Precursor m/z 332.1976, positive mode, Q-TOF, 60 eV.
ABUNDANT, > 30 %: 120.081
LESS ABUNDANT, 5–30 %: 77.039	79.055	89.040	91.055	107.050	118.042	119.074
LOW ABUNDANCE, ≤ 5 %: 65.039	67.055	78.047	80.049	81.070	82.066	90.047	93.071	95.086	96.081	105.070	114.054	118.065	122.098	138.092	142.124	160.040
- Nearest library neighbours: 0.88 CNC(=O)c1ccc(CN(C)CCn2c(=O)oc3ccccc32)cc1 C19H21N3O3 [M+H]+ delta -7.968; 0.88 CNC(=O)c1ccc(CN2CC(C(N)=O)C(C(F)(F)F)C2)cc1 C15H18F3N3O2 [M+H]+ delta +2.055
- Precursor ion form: [M+H]+
- State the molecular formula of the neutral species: C18H25N3O3
- Identify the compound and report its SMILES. CNC(=O)c1ccc(CNC(=O)N2CCC3(CCCOC3)C2)cc1
